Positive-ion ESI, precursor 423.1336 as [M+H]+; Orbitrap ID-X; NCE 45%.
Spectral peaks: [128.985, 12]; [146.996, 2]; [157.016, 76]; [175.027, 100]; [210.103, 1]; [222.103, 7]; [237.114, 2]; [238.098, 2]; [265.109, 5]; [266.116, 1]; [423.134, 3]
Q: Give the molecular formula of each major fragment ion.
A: 265.109 C15H13N4O+; 222.103 C14H12N3+; 157.016 C6H6ClN2O+; 128.985 C4H2ClN2O+
Q: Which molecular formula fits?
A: C21H19ClN6O2
Q: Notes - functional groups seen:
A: amide; benzene ring; pyrazole; pyrimidine; aryl chloride
Q: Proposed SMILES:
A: CCn1cc(Cl)c(C(=O)N2CCc3c(nc4cc(-c5ccccc5)[nH]n4c3=O)C2)n1
